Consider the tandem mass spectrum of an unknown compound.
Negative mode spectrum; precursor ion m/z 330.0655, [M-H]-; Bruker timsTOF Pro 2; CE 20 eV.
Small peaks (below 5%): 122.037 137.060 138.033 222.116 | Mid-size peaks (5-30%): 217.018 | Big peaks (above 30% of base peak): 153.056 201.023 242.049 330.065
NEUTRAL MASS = 331.0726
FORMULA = C13H17NO7S
RDBE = 6
SMILES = COc1cc(OC)cc(S(=O)(=O)N2CCOCC2C(=O)O)c1
